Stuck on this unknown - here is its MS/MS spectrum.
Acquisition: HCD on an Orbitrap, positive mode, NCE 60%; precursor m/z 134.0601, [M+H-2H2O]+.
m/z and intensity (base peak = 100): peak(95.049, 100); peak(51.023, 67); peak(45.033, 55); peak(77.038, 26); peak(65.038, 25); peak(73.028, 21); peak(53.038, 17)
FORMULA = C8H11NO3
NAME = pyridoxine
SMILES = Cc1ncc(CO)c(CO)c1O
